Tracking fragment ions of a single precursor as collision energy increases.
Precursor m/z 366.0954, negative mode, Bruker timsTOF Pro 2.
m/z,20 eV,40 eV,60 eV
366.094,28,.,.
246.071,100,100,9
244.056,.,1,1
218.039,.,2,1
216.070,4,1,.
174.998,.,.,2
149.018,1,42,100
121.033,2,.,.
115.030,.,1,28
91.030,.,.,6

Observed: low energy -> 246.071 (C12H12N3OS-) base peak; high energy -> 149.018 (C7H5N2S-) base peak.
How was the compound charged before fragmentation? [M-H]-. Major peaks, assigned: 246.071 C12H12N3OS-; 149.018 C7H5N2S-. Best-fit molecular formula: C16H21N3O3S2. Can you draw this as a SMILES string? CCCCS(=O)(=O)N1CCCC1C(=O)Nc1ccc2ncsc2c1.
